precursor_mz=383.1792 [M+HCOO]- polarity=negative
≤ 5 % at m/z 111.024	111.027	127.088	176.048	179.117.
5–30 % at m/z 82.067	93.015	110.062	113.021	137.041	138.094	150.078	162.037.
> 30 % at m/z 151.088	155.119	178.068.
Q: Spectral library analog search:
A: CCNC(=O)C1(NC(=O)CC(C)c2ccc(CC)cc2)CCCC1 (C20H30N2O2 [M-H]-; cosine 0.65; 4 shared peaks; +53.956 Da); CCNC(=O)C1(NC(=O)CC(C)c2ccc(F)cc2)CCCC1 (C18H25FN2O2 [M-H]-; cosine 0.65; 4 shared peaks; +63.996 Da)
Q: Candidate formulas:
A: C13H30N4O2S2 (-0.1 ppm), C18H24F2N2O2 (+1.2 ppm), C13H24F6N2O (+5.1 ppm), C16H23F5N2 (+8.4 ppm), C14H20F2N8 (+9.2 ppm); 35 CHNOPSFCl formulas within 10 ppm
Q: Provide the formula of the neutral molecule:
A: C18H24F2N2O2
Q: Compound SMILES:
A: CCNC(=O)C1(NC(=O)CC(C)c2ccc(F)cc2F)CCCC1
Q: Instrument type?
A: Bruker timsTOF Pro 2
Q: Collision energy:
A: 60 eV
Q: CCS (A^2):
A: 186.7
